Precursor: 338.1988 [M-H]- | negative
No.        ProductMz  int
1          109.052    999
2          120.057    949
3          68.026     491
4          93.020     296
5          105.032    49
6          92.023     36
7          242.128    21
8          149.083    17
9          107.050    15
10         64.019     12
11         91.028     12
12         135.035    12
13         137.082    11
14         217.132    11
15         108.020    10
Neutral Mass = 339.2059
Formula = C19H25N5O
Fragments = 120.057 C6H6N3-; 109.052 C4H5N4-; 93.020 C3HN4-; 68.026 C2H2N3-
Smiles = CC1CN(Cc2ccccc2)CC1C(=O)NC1(c2nnc[nH]2)CCC1
Instrument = Bruker timsTOF Pro 2
Collision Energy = 60 eV
Ccs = 188.2
